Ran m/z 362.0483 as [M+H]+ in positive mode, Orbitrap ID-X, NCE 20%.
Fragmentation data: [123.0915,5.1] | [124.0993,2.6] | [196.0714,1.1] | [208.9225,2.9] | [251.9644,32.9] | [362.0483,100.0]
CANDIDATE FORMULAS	C9H17Cl2F4N3OS (+1.3 ppm), C14H17Cl2N3O2S (-2.3 ppm), C9H13F6NO5S (-2.3 ppm), C22H13Cl2N (-4.1 ppm); 68 CHNOPSFCl formulas within 5 ppm
FORMULA	C14H17Cl2N3O2S
SMILES	CCn1ncc(CN(C)S(=O)(=O)c2cc(Cl)ccc2Cl)c1C
NAME	2,5-dichloro-N-[(1-ethyl-5-methyl-1H-pyrazol-4-yl)methyl]-N-methylbenzenesulfonamide
